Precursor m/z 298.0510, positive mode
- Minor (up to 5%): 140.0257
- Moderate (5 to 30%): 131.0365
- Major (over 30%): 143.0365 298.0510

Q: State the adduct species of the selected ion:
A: [M+H]+
Q: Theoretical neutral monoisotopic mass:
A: 297.0436
Q: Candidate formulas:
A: C13H13Cl2N3O (+0.5 ppm), C12H13ClN3O2P (+1.1 ppm), C7H14ClF2NO7 (+3.5 ppm), C13H9F2NO5 (-3.9 ppm); 26 CHNOPSFCl formulas within 5 ppm
Q: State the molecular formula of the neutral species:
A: C13H13Cl2N3O
Q: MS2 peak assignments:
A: 143.0365 C6H8ClN2+; 140.0257 C7H7ClN+; 131.0365 C5H8ClN2+
Q: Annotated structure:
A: Cc1nn(CC(=O)Nc2ccccc2Cl)c(C)c1Cl
Q: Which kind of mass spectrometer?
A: Orbitrap ID-X
Q: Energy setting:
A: NCE 20%
